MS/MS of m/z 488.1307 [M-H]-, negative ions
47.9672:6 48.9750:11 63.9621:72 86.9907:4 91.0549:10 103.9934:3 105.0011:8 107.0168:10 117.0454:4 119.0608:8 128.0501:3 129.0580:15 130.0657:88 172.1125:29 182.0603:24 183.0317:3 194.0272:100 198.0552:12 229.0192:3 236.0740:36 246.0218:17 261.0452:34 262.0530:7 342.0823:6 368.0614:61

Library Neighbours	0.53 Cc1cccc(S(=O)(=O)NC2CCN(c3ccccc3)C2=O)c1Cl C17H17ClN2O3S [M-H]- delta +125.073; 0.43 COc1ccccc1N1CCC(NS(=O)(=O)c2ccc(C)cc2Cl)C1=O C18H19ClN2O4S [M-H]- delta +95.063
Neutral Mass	489.1392
Candidate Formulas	C18H25ClF5N5OS (-1.8 ppm), C23H27N3O5S2 (-2.5 ppm), C20H28ClF4NO4S (+3.3 ppm), C29H25F2NS2 (-3.4 ppm), C22H27Cl2F2N3O3 (-3.6 ppm); 181 CHNOPSFCl formulas within 5 ppm
Formula	C23H27N3O5S2
Precursor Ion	C23H26N3O5S2-
Fragments	236.0740 C12H14NO2S-; 63.9621 O2S-; 48.9750 HOS-
Smiles	CCCS(=O)(=O)c1c(S(=O)(=O)CCC)c2c(C)cccn2c1C(=O)NN=Cc1ccccc1
Instrument	Orbitrap ID-X, MSn scans merged into one pseudo-MS2
Collision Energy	merged NCE 20/30/40/60
